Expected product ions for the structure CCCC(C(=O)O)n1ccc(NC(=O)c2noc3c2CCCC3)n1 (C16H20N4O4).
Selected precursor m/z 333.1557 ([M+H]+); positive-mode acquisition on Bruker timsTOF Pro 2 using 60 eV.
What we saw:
150.0571:50[C8H8NO2+] 146.0584:38 145.0722:40 132.0693:38[C8H8N2+] 130.0673:220 130.0555:40[C8H6N2+] 129.0583:999 128.0516:64 123.0778:47 122.0386:31[C7H6O2+] 122.0353:36[C5H4N3O+] 110.0342:36 103.0568:106 102.0469:64 86.0595:113 82.0424:43[C3H4N3+] 79.0533:41 77.0463:34 77.0409:77
CCS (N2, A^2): 184.3
